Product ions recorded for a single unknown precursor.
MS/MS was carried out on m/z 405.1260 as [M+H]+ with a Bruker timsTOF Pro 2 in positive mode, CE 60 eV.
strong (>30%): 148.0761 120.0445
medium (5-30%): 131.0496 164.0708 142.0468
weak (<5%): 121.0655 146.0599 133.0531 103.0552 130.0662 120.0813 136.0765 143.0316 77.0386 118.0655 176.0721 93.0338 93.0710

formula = C20H18F2N2O5
smiles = c1ccc2c(c1)N(CCC(=O)NC(C(=O)O)c1ccc(F)cc1F)C(=O)C(C)O2
